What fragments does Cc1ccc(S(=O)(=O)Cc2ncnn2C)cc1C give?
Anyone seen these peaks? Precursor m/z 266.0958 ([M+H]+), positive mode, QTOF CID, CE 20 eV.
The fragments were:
MZ = 266.0964; 153.0372; 97.0640; 96.0562; 112.0511
Abund = 100; 96; 51; 12; 4
CCS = 161.7
